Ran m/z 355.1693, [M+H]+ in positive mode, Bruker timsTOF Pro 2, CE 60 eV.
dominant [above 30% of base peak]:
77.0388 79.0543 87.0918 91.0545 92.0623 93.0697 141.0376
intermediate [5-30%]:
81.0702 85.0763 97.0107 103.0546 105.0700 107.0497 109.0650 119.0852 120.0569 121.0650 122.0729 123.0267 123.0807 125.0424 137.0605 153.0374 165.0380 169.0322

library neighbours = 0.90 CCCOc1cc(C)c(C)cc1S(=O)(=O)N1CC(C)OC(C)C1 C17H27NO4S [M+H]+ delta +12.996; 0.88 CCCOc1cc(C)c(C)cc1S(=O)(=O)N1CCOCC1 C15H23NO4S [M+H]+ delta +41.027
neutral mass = 354.1613
formula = C17H26N2O4S
diagnostic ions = 77.0388 = phenyl
smiles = CCCOc1cc(C)c(C)cc1S(=O)(=O)N1CCN(C(C)=O)CC1
